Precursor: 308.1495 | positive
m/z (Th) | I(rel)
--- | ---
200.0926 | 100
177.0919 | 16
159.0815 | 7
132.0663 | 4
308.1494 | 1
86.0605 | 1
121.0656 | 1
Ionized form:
[M+H]+
Possible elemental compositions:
C16H21NO5 (+0.8 ppm), C17H22FNOS (+5.2 ppm), C11H22ClF4N3 (-5.3 ppm), C20H21NS (+9.0 ppm), C12H22F5NS (+9.5 ppm); 24 CHNOPSFCl formulas within 10 ppm
So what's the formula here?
C16H21NO5
Putative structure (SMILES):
Cc1ccccc1OCCCC(=O)N1CCOCC1C(=O)O
Instrument:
Bruker timsTOF Pro 2
Energy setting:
20 eV
Collision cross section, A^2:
172.9
